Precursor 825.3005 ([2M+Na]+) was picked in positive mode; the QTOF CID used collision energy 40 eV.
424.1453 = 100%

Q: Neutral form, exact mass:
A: 401.1551
Q: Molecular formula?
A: C21H21F2N3O3
